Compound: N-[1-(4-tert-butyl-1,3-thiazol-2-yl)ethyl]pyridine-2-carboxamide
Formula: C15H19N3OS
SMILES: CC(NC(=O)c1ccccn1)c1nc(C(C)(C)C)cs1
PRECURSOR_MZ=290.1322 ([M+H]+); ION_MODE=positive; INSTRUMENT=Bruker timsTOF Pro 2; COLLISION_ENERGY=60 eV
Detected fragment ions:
# S [> 30 %]
152.0535 [C8H10NS+]
# M [5–30 %]
78.0345 [C5H4N+]	112.0221 [C5H6NS+]	138.0376 [C7H8NS+]	168.0847 [C9H14NS+]
# W [≤ 5 %]
99.0269	125.0298 [C6H7NS+]
